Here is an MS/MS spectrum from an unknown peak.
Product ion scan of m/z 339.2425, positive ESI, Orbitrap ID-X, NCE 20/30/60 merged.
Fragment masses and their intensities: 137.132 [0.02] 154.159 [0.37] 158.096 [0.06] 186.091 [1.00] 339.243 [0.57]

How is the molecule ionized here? [M+H]+. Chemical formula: C22H30N2O. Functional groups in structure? tertiary amine; benzene ring; pyridine; pyrrolidine. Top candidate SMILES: Cc1[nH]c2c(C)cccc2c(=O)c1CN1CC2(C)CC1CC(C)(C)C2.
